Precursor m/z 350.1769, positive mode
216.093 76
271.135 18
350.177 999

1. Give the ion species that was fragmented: [M+H]+
2. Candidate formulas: C20H20FN5 (-1.9 ppm), C16H29Cl2N3O (+2.5 ppm), C9H22F3N7O4 (+3.1 ppm), C11H23N7O6 (-3.9 ppm), C13H25FN5O3P (+4.9 ppm); 22 CHNOPSFCl formulas within 5 ppm
3. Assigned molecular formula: C20H20FN5
4. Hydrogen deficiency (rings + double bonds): 13
5. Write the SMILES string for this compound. Fc1c(-c2ccccc2)ncnc1N1CCN(Cc2ccncc2)CC1
6. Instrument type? Orbitrap ID-X
7. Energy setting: NCE 20%
